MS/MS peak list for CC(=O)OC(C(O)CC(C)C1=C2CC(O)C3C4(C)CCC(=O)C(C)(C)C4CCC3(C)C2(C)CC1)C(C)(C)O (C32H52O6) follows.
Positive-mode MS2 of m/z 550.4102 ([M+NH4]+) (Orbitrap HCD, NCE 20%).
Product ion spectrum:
- intense (> 30 %): 201.164 / 205.159 / 219.175 / 339.269 / 365.285 / 383.295 / 437.342 / 497.365
- moderate (5–30 %): 135.117 / 189.164 / 231.175 / 515.371
